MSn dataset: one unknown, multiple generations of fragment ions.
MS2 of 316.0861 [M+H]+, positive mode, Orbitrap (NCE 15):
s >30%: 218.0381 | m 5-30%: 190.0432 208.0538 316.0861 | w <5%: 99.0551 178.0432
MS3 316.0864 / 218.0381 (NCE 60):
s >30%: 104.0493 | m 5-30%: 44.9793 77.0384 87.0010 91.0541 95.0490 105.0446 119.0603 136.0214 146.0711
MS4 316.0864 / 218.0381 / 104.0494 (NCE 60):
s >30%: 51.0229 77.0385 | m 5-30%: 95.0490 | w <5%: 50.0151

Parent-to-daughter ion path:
C14H14N5O2S+, minus C4H6N2O gives C10H8N3OS+
1. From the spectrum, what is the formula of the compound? C14H13N5O2S
2. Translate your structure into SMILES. Cc1cc(NC(=O)CSc2ncnn2-c2ccccc2)no1
